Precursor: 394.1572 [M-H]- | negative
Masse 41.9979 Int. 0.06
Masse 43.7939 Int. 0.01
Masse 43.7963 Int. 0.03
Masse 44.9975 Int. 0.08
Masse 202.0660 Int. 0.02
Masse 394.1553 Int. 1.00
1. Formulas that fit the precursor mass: C22H22FN3O3 (-0.1 ppm), C15H27F5NO3P (-1.0 ppm), C25H21N3O2 (+2.8 ppm), C17H26ClN7S (-3.6 ppm); 49 CHNOPSFCl formulas within 5 ppm
2. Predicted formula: C22H22FN3O3
3. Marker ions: 41.9979 = cyanate
4. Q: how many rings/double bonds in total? 13
5. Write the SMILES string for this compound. Cc1ccc(CN2C(=O)NC3(CCCN(C(=O)c4cccc(F)c4)C3)C2=O)cc1
6. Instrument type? Orbitrap ID-X
7. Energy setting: NCE 20%
